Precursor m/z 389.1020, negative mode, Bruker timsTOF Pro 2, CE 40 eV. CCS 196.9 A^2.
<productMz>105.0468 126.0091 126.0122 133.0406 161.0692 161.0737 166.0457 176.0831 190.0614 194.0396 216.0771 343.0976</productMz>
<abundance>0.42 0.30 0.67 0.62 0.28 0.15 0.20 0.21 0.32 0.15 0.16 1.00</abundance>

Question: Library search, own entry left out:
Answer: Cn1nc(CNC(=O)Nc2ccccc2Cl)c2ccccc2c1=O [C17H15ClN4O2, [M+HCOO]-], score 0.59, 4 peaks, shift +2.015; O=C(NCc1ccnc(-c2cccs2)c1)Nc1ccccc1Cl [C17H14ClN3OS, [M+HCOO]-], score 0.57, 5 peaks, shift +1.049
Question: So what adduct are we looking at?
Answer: [M+HCOO]-
Question: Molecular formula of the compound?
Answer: C17H17ClN4O2
Question: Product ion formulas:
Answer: 343.0976 C17H16ClN4O2-, 190.0614 C9H8N3O2-, 176.0831 C9H10N3O-, 133.0406 C7H5N2O-, 126.0122 C6H5ClN-
Question: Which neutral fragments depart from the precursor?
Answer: CH2O2 (formic acid from the adduct) to 343.0976
Question: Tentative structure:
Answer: O=C(NCc1ccncc1)NC1CCN(c2ccc(Cl)cc2)C1=O
Question: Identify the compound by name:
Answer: 3-[1-(4-chlorophenyl)-2-oxopyrrolidin-3-yl]-1-[(pyridin-4-yl)methyl]urea
